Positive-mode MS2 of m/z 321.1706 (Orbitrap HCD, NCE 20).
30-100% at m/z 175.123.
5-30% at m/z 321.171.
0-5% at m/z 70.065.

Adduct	[M+H]+
Neutral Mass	320.1637
Candidate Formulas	C15H25FO6 (-0.6 ppm), C19H20N4O (-1.2 ppm), C16H26F2O2S (+3.6 ppm); 15 CHNOPSFCl formulas within 5 ppm
Formula	C19H20N4O
Groups	tertiary amine, aniline nitrogen, benzene ring, piperazine
Smiles	c1cccc(-c2nnc(CN3CCN(c4ccccc4)CC3)o2)c1
